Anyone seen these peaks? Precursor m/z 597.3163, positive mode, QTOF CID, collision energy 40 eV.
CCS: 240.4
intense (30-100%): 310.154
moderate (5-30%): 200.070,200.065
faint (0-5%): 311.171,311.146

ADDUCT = [2M+Na]+
FORMULA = C16H21N3O2
FRAGMENTS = 310.154 C16H21N3NaO2+
SMILES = N(C(=O)CCn1nc(C)c(C)c1C)c1ccc(OC)cc1
NAME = N-(4-methoxyphenyl)-3-(3,4,5-trimethyl-1H-pyrazol-1-yl)propanamide
